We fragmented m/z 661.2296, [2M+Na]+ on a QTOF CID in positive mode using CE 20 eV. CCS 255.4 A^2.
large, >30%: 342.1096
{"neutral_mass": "319.1195", "formula": "C15H17F4NO2", "precursor_ion": "C30H34F8N2NaO4+"}
